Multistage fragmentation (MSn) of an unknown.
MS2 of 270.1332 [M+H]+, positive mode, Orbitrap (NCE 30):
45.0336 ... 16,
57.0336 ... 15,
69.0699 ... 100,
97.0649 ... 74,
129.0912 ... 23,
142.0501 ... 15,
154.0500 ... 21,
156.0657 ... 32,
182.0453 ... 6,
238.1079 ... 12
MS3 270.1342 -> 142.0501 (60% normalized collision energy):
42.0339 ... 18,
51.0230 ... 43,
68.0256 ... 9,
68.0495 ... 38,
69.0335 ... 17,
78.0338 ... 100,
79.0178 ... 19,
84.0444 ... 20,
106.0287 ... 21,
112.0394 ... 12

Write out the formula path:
C13H20NO5+ -(C7H12O2)-> C6H8NO3+
formula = C13H19NO5
class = Organoheterocyclic compounds > Pyridines and derivatives > Hydropyridines
smiles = COC(O)(CC(C)C)C1Oc2cc(C)[nH]c(=O)c2O1
